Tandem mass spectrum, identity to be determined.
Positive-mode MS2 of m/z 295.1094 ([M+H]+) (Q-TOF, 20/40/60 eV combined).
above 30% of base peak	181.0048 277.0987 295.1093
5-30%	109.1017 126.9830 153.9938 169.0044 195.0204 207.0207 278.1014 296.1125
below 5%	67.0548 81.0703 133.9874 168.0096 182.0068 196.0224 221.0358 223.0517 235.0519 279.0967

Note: [M+H]+ assumed; M = 295.1094 - 1.0073 = 294.1021 Da.
Exam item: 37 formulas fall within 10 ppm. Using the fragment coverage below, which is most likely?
C11H20Cl2N4O +2.4 ppm, 83%
C12H17F3N2OS +2.6 ppm, 85%
C9H16ClFN6O2 +4.7 ppm, 85%
C12H15ClN6O +8.6 ppm, 85%
Fragments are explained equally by C12H17F3N2OS and C12H15ClN6O; identified formula C12H17F3N2OS (+2.6 ppm, RDBE 4).
Here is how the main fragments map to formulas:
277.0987 C12H16F3N2S+, loss of water (H2O)
195.0204 C6H6F3N2S+, loss of C6H12O
181.0048 C5H4F3N2S+, loss of C7H14O
169.0044 C4H4F3N2S+, loss of C8H14O
153.9938 C4H3F3NS+, loss of C8H15NO
Parts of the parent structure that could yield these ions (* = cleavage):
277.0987 *C1CCN(c2ncc(C(F)(F)F)s2)CC(C)(C)C1
169.0044 *N(*)c1ncc(C(F)(F)F)s1
153.9938 *c1ncc(C(F)(F)F)s1
These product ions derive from c1(C(F)(F)F)cnc(N2CCC(O)CC(C)(C)C2)s1, molecular formula C12H17F3N2OS.
No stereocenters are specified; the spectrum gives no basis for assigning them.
